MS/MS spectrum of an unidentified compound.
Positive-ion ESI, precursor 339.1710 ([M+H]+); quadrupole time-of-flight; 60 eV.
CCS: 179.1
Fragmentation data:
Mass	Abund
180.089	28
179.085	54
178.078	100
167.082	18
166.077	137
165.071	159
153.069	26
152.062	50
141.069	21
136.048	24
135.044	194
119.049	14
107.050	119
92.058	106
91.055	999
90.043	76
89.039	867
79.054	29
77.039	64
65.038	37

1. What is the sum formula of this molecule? C20H22N2O3
2. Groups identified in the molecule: amide, lactam, alcohol, benzene ring
3. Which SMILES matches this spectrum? O=C(NCC1CC(=O)N(Cc2ccccc2)C1)c1cccc(CO)c1
